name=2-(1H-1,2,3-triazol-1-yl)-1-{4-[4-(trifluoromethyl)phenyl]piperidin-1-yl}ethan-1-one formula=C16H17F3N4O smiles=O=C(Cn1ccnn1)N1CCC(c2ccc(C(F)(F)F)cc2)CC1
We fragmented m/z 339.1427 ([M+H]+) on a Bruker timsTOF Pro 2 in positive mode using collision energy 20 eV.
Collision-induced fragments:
MAJOR [>30%]:
339.1435
MODERATE [5-30%]:
228.1005, 242.1163, 263.1363, 270.1111, 271.1235, 291.1315, 319.1377
CCS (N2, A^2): 186.6
